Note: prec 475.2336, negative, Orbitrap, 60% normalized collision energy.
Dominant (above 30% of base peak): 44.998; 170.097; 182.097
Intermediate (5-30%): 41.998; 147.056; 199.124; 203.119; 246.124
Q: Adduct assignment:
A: [M+HCOO]-
Q: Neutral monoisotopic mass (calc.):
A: 430.2369
Q: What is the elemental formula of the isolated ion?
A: C27H31N4O4-
Q: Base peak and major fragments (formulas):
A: 246.124 C13H16N3O2-, 203.119 C12H15N2O-, 199.124 C13H15N2-, 182.097 C13H12N-, 170.097 C12H12N-, 147.056 C8H7N2O-, 41.998 CNO-
Q: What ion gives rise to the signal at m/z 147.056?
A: C8H7N2O-
Q: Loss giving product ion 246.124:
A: C14H15NO2
Q: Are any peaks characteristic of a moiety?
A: 41.998 = cyanate
Q: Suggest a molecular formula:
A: C26H30N4O2
Q: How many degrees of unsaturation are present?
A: 14
Q: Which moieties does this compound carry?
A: amide, aniline nitrogen, benzene ring, indole, piperidine
Q: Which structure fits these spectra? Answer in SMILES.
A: NC(=O)C1CCCN(c2ccc(C(=O)N3CCC(c4cc5ccccc5[nH]4)CC3)cc2)C1
